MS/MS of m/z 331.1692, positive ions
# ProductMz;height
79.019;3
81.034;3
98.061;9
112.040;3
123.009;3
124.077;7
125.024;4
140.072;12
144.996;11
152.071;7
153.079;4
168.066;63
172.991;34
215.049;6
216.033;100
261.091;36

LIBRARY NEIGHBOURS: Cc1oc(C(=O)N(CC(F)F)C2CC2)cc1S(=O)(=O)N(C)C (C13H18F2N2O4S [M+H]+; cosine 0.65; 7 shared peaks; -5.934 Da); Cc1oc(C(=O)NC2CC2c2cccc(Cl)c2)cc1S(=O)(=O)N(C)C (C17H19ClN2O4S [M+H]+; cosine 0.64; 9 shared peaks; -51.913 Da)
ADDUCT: [M+H]+
NEUTRAL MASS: 330.1613
CANDIDATE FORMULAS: C13H20F2N6O2 (+1.0 ppm), C15H26N2O4S (+1.8 ppm), C13H23FN6OS (-5.7 ppm), C15H26F4OS (-6.4 ppm); 47 CHNOPSFCl formulas within 10 ppm
FORMULA: C15H26N2O4S
FRAGMENTS: 261.091 C10H17N2O4S+, 216.033 C8H10NO4S+, 172.991 C6H5O4S+, 144.996 C5H5O3S+, 98.061 C5H8NO+
SMILES: CCN(C(=O)c1cc(S(=O)(=O)N(C)C)c(C)o1)C(C)C(C)C
NAME: 4-(dimethylsulfamoyl)-N-ethyl-5-methyl-N-(3-methylbutan-2-yl)furan-2-carboxamide
INSTRUMENT: Bruker timsTOF Pro 2
COLLISION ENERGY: 40 eV
CCS: 179.6
